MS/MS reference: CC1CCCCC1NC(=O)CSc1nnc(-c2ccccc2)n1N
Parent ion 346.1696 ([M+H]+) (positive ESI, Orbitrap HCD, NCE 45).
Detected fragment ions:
strong (>30%): 86.0960 [C5H12N+] 233.0493 [C10H9N4OS+]
medium (5-30%): 131.0599 159.0553 161.0819 [C8H9N4+] 205.0542 [C9H9N4S+] 209.1393 232.0652 [C10H10N5S+] 250.0756 [C10H12N5OS+]
weak (<5%): 55.0539 [C4H7+] 58.0649 [C3H8N+] 97.1008 [C7H13+] 104.0490 [C7H6N+] 192.0456 193.0538 [C8H9N4S+] 346.1670
